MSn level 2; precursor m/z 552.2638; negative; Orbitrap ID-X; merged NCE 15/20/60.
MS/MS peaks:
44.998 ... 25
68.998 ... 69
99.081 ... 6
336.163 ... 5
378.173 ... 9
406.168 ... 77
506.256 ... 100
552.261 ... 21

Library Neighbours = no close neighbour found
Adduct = [M+HCOO]-
Formula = C27H41NO6S
Fragments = 506.256 C27H40NO6S-
Class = Epothilones and analogues
Smiles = CC(=Cc1csc(C)n1)C1CC2OC2(C)CCCC(C)C(O)C(C)C(=O)C(C)(C)C(O)CC(=O)O1
Name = Epothilone B
Main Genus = Sorangium
